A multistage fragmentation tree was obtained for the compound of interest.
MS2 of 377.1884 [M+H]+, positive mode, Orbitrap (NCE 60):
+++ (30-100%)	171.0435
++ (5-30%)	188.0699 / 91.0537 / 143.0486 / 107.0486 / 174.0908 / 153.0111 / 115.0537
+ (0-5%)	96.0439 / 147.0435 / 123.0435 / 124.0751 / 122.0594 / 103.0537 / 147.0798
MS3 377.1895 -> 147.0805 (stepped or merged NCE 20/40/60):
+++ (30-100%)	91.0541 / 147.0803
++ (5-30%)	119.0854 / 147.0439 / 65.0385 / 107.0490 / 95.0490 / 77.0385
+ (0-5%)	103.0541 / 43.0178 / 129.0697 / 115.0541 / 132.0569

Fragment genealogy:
C20H29N2O3S+ -(C10H18N2O2S)-> C10H11O+
- Identify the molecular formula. C20H28N2O3S
- State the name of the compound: pentyl 6-methyl-4-[2-(propyloxy)phenyl]-2-thioxo-1,2,3,4-tetrahydropyrimidine-5-carboxylate
- 2D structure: S=C1NC(C)=C(C(=O)OCCCCC)C(c2ccccc2OCCC)N1
